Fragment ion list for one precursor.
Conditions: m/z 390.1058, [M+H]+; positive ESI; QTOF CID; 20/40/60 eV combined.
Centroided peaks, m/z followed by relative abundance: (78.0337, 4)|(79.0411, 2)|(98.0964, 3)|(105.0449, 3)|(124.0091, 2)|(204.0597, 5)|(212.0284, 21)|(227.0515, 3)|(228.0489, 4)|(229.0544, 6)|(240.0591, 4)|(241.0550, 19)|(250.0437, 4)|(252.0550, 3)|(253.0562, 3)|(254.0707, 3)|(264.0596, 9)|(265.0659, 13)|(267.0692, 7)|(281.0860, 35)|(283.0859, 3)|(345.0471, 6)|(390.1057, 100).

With [M+H]+ as the ion type, we get M = 390.1058 - 1.0073 = 389.0985.
Candidates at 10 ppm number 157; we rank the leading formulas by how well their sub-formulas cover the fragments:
C17H19N5O2S2 +1.3 ppm, 90%
C12H22F2N3O5PS -0.2 ppm, 89%
C9H12F5N9O3 +0.5 ppm, 86%
C10H16F4N7O3P -0.8 ppm, 86%
Most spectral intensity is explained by C17H19N5O2S2; it sits at +1.3 ppm with RDBE 11.
Top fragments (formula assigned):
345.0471 C15H13N4O2S2+, loss of dimethylamine or ethylamine (C2H7N)
281.0860 C15H13N4S+, loss of C2H7NO2S
267.0692 C14H11N4S+, loss of C3H9NO2S
264.0596 C15H10N3S+, loss of C2H10N2O2S
250.0437 C14H8N3S+, loss of C3H12N2O2S
241.0550 C12H9N4S+, loss of C5H11NO2S
229.0544 C11H9N4S+, loss of C6H11NO2S
212.0284 C11H6N3S+, loss of C6H14N2O2S
204.0597 C10H10N3S+, loss of C7H10N2O2S
Likely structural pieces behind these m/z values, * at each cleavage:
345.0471 *S(=O)(=O)C1(CNc2nc(-c3ccccn3)nc3sccc23)CC1
281.0860 *C1(CNc2nc(-c3ccccn3)nc3sccc23)CC1
241.0550 *CNc1nc(-c2ccccn2)nc2sccc12
229.0544 *Nc1nc(-c2ccccn2)nc2sccc12
Verdict: CN(C)S(=O)(=O)C1(CNc2nc(-c3ccccn3)nc3sccc23)CC1 (formula C17H19N5O2S2).
